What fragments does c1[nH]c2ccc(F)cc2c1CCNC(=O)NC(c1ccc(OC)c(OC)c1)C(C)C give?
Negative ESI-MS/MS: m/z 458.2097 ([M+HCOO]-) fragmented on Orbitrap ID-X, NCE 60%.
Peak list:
s [30-100%]: 177.082. m [5-30%]: 41.998 [CNO-], 44.998, 147.048, 160.056. w [0-5%]: 59.024, 162.067, 179.037.
